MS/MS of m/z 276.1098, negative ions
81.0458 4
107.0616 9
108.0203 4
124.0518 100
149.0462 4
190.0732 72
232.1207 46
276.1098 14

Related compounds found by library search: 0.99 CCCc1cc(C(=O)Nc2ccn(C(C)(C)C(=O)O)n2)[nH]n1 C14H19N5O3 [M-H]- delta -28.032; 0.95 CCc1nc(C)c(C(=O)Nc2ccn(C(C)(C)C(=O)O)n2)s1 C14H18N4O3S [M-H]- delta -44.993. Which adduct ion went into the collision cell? [M-H]-. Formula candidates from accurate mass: C12H15N5O3 (-1.5 ppm), C11H19NO7 (+3.3 ppm), C10H14F3N5O (+7.3 ppm), C12H20FNO3S (+8.2 ppm); 16 CHNOPSFCl formulas within 10 ppm. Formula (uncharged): C12H15N5O3. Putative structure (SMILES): Cc1cc(C(=O)Nc2ccn(C(C)(C)C(=O)O)n2)n[nH]1. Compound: 2-methyl-2-[3-(5-methyl-1H-pyrazole-3-amido)-1H-pyrazol-1-yl]propanoic acid. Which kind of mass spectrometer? Bruker timsTOF Pro 2. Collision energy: 20 eV. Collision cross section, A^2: 169.1.
